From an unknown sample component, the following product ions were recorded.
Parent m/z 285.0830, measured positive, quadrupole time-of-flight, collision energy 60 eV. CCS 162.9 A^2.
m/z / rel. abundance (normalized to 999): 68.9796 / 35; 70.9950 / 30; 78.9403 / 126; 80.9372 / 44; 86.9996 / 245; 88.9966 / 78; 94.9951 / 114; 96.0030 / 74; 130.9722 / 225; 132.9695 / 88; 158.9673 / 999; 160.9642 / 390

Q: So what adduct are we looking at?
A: [M+H]+
Q: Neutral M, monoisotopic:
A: 284.0750
Q: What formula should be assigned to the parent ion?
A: C13H18ClN2OS+
Q: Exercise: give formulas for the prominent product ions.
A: 158.9673 C6H4ClOS+; 130.9722 C5H4ClS+; 94.9951 C5H3S+
Q: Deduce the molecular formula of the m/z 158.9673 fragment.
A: C6H4ClOS+
Q: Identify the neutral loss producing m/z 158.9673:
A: C7H14N2
Q: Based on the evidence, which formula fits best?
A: C13H17ClN2OS
Q: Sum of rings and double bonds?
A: 6
Q: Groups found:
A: amide; secondary amine; piperidine; pyrrolidine; thiophene; aryl chloride
Q: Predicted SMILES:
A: Cc1csc(C(=O)N2CCCC3CNCC32)c1Cl
